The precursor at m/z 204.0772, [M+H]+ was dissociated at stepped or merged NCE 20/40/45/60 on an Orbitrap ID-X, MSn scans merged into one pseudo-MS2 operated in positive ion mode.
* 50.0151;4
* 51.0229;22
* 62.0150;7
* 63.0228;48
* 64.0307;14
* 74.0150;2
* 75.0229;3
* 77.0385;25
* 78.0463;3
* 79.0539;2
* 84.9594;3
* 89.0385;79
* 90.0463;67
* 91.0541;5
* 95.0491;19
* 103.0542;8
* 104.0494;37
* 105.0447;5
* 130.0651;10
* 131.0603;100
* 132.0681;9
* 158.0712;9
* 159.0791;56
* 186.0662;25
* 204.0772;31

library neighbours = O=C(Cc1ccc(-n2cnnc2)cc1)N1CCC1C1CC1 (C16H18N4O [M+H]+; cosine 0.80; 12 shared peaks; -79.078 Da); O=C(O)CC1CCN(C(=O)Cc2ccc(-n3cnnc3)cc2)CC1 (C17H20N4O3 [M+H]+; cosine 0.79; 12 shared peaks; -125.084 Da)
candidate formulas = C10H9N3O2 (+2.2 ppm), C5H12F3N3S (-2.4 ppm), C7H10FN3O3 (-3.4 ppm)
formula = C10H9N3O2
diagnostic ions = 91.0541 = benzyl/tropylium; 77.0385 = phenyl
rdbe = 8
smiles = O=C(O)Cc1ccc(-n2cnnc2)cc1
